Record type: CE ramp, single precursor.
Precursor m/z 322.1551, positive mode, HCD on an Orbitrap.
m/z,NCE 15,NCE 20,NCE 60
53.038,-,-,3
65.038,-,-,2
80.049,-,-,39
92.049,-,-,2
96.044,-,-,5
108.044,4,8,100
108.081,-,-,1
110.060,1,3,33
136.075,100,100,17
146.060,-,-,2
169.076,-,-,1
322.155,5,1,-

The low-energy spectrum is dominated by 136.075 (C8H10NO+), the high-energy spectrum by 108.044 (C6H6NO+).
Q: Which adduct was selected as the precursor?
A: [M+H]+
Q: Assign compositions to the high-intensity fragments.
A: 136.075 C8H10NO+; 110.060 C6H8NO+; 108.044 C6H6NO+; 80.049 C5H6N+
Q: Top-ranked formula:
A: C19H19N3O2
Q: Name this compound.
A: N-[(2-ETHOXYPYRIDIN-3-YL)METHYL]-N-METHYLQUINOLINE-2-CARBOXAMIDE
Q: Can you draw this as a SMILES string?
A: CCOc1ncccc1CN(C)C(=O)c1ccc2ccccc2n1
